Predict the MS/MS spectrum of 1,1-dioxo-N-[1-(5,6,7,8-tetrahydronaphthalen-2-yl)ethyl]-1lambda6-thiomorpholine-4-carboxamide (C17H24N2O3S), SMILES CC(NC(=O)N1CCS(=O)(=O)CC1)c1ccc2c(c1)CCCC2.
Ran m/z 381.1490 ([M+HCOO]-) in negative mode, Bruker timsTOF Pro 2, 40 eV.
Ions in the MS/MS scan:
63.963 [98] [O2S-]
64.969 [56] [HO2S-]
134.028 [999] [C4H8NO2S-]
200.108 [40] [C13H14NO-]
217.133 [183] [C13H17N2O-]
217.139 [100]
243.152 [253]
244.151 [49]
Collision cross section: 192.2
